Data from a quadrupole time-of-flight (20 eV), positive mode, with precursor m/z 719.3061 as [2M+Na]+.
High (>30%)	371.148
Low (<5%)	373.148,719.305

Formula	C20H20N4O2
Fragments	371.148 C20H20N4NaO2+
